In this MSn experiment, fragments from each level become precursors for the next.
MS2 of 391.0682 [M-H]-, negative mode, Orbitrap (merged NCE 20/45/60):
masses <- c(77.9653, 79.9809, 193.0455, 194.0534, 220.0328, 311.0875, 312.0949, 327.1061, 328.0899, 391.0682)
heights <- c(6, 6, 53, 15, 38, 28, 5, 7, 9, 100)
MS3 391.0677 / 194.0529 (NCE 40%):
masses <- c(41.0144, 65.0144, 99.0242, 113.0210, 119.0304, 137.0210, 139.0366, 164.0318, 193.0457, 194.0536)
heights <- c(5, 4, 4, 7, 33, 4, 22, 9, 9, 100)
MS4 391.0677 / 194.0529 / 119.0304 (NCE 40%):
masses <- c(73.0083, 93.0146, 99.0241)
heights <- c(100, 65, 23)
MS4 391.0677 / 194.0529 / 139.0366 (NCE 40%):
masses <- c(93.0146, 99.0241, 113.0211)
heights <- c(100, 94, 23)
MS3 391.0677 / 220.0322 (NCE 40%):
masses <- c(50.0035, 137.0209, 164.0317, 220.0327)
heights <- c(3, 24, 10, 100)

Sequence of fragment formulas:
C17H13F2N4O3S-, minus C8H7NO3S gives C9H6F2N3-, minus CHN3 gives C8H5F2-
C17H13F2N4O3S-, minus C7H9NO2S gives C10H4F2N3O-
- Based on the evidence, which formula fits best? C17H14F2N4O3S
- In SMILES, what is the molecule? c1cc(C(=O)Nc2cc(-c3cc(F)cc(F)c3)[nH]n2)ccc1CS(N)(=O)=O
